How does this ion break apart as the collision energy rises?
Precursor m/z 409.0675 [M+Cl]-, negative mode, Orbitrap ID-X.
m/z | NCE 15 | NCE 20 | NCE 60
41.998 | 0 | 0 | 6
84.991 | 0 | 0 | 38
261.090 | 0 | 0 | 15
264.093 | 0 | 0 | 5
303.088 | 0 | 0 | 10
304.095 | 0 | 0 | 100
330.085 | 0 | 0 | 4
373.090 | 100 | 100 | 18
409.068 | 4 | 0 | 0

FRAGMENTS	373.090 C18H12F3N4O2-, 84.991 CF3O-
FORMULA	C18H13F3N4O2
CLASS	Diazines / Pyrimidines and pyrimidine derivatives
SMILES	NC(=O)c1cccc(-c2cc(Nc3ccc(OC(F)(F)F)cc3)ncn2)c1
NAME	GNF-2
